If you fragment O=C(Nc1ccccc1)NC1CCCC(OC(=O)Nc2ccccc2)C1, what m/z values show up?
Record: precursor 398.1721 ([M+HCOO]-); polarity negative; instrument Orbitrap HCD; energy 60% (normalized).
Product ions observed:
mz:
92.0499; 140.0709; 41.9980; 44.9977
norm. int.:
100; 72; 23; 16
ann:
C6H6N-; -; CNO-; CHO2-
